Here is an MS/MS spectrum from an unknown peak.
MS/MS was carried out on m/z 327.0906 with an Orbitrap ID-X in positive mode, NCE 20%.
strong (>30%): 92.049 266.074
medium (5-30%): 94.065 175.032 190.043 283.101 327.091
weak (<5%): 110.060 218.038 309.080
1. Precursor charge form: [M+H]+
2. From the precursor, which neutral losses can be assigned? CO2 (carbon dioxide) to 283.101
3. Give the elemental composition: C16H14N4O2S
4. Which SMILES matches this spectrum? n1ccnc(-c2cccs2)c1CNC(=O)OCc1cccnc1
